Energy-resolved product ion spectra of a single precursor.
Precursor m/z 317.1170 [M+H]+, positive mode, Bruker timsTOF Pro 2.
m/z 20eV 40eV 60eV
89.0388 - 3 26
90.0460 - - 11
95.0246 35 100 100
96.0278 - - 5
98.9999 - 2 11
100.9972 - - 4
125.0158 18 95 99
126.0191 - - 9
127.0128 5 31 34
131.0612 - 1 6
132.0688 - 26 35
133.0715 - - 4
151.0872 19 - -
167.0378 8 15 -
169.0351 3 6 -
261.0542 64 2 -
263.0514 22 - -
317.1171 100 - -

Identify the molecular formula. C16H17ClN4O. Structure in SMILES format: CC(C)(C)n1cc(-c2nc(Cc3ccccc3Cl)no2)cn1.
